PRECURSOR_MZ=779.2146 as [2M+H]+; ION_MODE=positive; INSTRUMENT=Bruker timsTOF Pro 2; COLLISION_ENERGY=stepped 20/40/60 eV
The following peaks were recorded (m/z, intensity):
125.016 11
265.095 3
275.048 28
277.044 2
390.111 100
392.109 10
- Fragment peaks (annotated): 390.111 C20H21ClNO5+, 275.048 C15H12ClO3+, 125.016 C7H6Cl+
- Based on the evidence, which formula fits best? C20H20ClNO5
- Structure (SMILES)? COc1cc(C(=O)N2CCC(C(=O)O)C2)ccc1OCc1ccc(Cl)cc1
- Title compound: 1-{4-[(4-chlorophenyl)methoxy]-3-methoxybenzoyl}pyrrolidine-3-carboxylic acid
